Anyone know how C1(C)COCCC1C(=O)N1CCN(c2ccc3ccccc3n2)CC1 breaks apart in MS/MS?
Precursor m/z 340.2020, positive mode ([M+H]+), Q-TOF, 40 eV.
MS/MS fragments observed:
81.0703/23
99.0810/69
145.0765/19
170.1181/15
171.0924/100
212.1184/15
214.1346/92
340.2026/14
CCS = 184.7
